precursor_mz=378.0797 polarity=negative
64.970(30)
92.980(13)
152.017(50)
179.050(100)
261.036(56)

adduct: [M+HCOO]-
neutral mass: 333.0817
candidate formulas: C12H19N3O4S2 (-0.6 ppm), C10H21FNO6PS (+1.1 ppm), C20H12FNO3 (+4.1 ppm), C11H18ClF2NO6 (+7.3 ppm), C10H16FN7OS2 (-8.0 ppm); 74 CHNOPSFCl formulas within 10 ppm
formula: C12H19N3O4S2
fragments: 261.036 C9H13N2O3S2-, 179.050 C5H11N2O3S-, 152.017 C7H6NOS-
groups: amide, sulfonamide, thiophene
smiles: CC(=O)NCc1ccc(S(=O)(=O)N(C)CC(=O)N(C)C)s1
instrument: Bruker timsTOF Pro 2
collision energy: 40 eV
ccs: 180.2
